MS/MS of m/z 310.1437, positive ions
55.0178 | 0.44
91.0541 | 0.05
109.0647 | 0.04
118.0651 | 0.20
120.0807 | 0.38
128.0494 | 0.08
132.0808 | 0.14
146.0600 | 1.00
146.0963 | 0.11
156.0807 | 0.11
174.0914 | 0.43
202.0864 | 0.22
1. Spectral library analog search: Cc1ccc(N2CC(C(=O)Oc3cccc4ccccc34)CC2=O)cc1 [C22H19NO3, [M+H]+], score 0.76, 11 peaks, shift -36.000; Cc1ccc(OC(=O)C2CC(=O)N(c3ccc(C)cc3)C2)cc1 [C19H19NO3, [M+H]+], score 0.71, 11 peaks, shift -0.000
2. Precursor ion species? [M+H]+
3. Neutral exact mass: 309.1365
4. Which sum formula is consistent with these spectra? C19H19NO3
5. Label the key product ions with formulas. 202.0864 C12H12NO2+, 174.0914 C11H12NO+, 146.0600 C9H8NO+, 120.0807 C8H10N+, 55.0178 C3H3O+
6. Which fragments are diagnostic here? 91.0541 = benzyl/tropylium
7. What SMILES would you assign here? c12ccccc1N(C(=O)CCC(=O)Oc1ccc(C)cc1)CC2
8. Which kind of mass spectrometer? Orbitrap ID-X
9. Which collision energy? 60% (normalized)
